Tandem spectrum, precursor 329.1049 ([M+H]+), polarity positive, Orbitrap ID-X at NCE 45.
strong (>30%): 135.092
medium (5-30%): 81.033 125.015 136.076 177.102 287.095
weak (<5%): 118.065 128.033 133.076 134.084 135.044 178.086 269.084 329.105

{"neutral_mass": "328.0979", "neutral_losses": "C2H2O (ketene) to 287.095", "diagnostic_ions": "125.015 = chlorobenzyl", "formula": "C18H17ClN2O2", "rdbe": "11", "groups": "amide, benzene ring, aryl chloride", "smiles": "c1(CC(=O)Nc2ccc3c(c2)N(C(C)=O)CC3)ccc(Cl)cc1"}
